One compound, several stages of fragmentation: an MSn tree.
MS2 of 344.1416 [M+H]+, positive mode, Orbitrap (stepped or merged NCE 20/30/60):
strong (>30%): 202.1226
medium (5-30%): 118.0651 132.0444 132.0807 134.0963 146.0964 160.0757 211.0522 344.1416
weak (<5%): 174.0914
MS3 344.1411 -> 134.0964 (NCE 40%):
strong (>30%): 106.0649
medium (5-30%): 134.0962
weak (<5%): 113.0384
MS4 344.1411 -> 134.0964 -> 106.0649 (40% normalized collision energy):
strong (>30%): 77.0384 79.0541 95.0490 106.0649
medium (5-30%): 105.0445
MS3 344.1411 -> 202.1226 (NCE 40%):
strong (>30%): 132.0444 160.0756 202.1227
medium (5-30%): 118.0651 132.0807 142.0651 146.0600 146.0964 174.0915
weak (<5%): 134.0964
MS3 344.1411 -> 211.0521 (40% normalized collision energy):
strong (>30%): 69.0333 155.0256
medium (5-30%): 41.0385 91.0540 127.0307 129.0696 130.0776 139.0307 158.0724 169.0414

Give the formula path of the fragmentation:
C20H23ClNO2+ -(C11H11ClO2)-> C9H12N+ -(C2H4)-> C7H8N+
C20H23ClNO2+ -(C7H7ClO)-> C13H16NO+
C20H23ClNO2+ -(C9H11N)-> C11H12ClO2+
Q: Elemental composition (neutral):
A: C20H22ClNO2
Q: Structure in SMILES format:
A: Cc1cc(Cl)ccc1OCCCC(=O)N1CCCc2ccccc21
